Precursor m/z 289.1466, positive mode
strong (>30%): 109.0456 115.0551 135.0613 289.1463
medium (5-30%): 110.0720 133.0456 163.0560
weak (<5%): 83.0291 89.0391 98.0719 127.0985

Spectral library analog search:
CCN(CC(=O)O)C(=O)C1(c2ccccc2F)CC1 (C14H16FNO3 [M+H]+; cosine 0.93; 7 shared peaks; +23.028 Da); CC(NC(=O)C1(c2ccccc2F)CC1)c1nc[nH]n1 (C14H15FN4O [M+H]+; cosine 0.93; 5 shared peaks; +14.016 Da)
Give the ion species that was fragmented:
[M+H]+
Formula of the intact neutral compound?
C15H17FN4O
What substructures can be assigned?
amide; benzene ring; aryl fluoride
What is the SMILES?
Cc1nnc(CNC(=O)C2(c3ccccc3F)CC2)n1C
Which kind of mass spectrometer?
Bruker timsTOF Pro 2
Collision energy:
20/40/60 eV combined
CCS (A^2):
167.4
